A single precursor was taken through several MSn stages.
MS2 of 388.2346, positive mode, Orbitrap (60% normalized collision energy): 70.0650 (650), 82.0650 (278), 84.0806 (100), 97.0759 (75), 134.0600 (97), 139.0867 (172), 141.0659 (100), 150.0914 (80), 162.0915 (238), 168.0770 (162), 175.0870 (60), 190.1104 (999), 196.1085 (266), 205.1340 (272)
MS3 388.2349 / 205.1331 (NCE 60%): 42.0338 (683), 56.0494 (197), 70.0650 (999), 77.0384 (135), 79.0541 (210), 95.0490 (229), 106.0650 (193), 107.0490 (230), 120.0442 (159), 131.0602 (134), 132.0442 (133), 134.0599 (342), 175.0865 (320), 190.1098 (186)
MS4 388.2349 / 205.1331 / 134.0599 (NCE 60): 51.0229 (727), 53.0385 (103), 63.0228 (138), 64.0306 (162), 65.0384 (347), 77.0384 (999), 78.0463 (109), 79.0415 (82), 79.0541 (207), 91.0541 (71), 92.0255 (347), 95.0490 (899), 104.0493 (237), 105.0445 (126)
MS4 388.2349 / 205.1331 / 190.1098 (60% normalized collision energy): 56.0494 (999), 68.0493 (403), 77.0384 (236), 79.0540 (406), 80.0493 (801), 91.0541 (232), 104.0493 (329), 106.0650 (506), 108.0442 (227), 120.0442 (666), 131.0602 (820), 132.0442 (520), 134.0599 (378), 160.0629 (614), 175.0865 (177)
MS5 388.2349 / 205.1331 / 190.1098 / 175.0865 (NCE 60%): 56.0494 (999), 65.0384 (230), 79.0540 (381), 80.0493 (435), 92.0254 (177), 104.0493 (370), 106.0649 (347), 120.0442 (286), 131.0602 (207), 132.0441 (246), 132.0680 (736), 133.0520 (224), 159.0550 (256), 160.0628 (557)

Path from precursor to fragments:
C20H30N5O3+, minus C8H13N3O2 gives C12H17N2O+, minus C4H9N gives C8H8NO+
C20H30N5O3+, minus C8H13N3O2 gives C12H17N2O+, minus CH3 gives C11H14N2O+, minus CH3 gives C10H11N2O+
Q: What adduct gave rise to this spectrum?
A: [M+H]+
Q: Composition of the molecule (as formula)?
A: C20H29N5O3
Q: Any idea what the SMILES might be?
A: COc1ccccc1N1CCN(CCCNc2cc(=O)n(C)c(=O)n2C)CC1
Q: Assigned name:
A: urapidil
